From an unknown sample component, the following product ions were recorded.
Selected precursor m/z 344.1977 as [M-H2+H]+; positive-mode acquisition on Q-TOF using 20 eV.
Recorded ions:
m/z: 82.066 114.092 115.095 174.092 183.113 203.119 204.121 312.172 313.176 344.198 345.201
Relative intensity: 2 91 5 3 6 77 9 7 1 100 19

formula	C19H27N3O3
groups	amide, lactam, methoxy, tertiary amine, benzene ring, pyrrolidine
smiles	CNC(=O)C1(COC)CCCN1Cc1ccc2c(c1)CCC(=O)N2C
